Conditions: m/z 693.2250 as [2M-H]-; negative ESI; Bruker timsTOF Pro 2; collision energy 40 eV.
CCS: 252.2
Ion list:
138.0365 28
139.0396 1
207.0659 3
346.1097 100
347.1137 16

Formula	C18H18FNO5
Smiles	COc1ccc(C(CC(=O)O)NC(=O)c2cccc(F)c2)cc1OC
